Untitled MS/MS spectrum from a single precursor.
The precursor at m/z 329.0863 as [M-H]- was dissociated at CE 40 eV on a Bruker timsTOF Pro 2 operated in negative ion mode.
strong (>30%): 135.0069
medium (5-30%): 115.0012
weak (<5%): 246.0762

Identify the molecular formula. C13H13F3N4O3. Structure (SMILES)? Nc1nnc(C2CCCN(C(=O)c3ccoc3C(F)(F)F)C2)o1.
